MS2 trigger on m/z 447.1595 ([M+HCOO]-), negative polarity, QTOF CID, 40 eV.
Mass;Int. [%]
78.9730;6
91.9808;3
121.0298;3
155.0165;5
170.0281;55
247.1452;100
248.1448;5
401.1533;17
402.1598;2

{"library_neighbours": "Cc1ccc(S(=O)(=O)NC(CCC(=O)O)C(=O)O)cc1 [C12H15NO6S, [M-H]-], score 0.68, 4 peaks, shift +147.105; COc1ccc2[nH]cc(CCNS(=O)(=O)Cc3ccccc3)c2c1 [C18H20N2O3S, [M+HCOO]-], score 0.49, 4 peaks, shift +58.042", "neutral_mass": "402.1613", "formula": "C21H26N2O4S", "fragments": "401.1533 C21H25N2O4S-, 247.1452 C14H19N2O2-, 170.0281 C7H8NO2S-, 155.0165 C7H7O2S-, 78.9730 HNO2S-", "neutral_losses": "CH2O2 (formic acid from the adduct) to 401.1533", "smiles": "N(Cc1ccc(OC)cc1)C(=O)C1CCN(S(=O)(=O)Cc2ccccc2)CC1", "name": "1-benzylsulfonyl-N-[(4-methoxyphenyl)methyl]piperidine-4-carboxamide"}
